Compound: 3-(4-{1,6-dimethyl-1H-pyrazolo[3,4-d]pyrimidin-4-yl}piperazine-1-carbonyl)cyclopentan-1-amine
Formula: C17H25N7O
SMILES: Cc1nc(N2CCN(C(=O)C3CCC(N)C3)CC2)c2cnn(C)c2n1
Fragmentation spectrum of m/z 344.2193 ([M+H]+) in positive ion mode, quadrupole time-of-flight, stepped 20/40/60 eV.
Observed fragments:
    67.055:10
    69.070:5
    84.081:6
    112.076:23
    122.072:3
    147.067:12
    164.094:6
    190.109:49
    216.124:13
    233.151:77
    327.194:8
    344.219:100
CCS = 184.2
